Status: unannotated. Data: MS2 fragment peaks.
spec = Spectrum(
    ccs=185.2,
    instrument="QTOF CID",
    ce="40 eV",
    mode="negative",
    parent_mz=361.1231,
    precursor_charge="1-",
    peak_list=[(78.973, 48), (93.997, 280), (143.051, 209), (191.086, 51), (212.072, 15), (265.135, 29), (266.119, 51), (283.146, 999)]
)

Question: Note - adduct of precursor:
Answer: [M-H]-
Question: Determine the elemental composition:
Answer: C18H22N2O4S
Question: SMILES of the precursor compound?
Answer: CS(=O)(=O)NCC1CCCCN1C(=O)c1cc2ccccc2cc1O
Question: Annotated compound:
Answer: N-{[1-(3-hydroxynaphthalene-2-carbonyl)piperidin-2-yl]methyl}methanesulfonamide
